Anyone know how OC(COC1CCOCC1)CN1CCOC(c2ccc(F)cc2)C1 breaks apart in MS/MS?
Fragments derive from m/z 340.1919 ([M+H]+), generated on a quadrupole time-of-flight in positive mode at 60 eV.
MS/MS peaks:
77.0388 208 C6H5+
103.0548 999 C8H7+
109.0455 825 C7H6F+
118.0652 140 C8H8N+
123.0614 916 C8H8F+
133.0455 198 C9H6F+
135.0482 318 C8H6FN+
135.0609 179 C9H8F+
136.0566 256 C8H7FN+
137.0639 259 C8H8FN+
147.0609 136 C10H8F+
148.0561 710 C9H7FN+
150.0721 679 C9H9FN+
162.0718 160 C10H9FN+
164.0882 248 C10H11FN+
194.0985 178 C11H13FNO+
